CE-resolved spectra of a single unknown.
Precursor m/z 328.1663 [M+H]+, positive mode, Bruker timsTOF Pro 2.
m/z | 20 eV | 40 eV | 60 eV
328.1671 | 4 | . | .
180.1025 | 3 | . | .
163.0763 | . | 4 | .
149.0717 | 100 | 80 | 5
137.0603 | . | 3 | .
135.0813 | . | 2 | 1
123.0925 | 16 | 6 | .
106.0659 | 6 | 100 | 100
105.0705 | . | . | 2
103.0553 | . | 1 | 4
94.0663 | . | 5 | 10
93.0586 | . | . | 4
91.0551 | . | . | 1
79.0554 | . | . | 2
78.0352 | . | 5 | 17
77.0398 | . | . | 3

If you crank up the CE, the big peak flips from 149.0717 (C8H9N2O+) to 106.0659 (C7H8N+).
Exercise: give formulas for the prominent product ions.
149.0717 C8H9N2O+; 123.0925 C7H11N2+; 106.0659 C7H8N+; 94.0663 C6H8N+; 78.0352 C5H4N+
Which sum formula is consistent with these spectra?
C18H21N3O3
Title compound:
3-(8-methoxy-3,4-dihydro-2H-1-benzopyran-3-yl)-1-[2-(pyridin-2-yl)ethyl]urea
Suggested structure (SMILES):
c1ccc2c(c1OC)OCC(NC(=O)NCCc1ccccn1)C2
